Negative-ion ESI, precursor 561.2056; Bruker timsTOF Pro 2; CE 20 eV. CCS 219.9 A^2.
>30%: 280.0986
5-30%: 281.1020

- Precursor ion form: [2M-H]-
- Best-fit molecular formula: C14H16FNO4
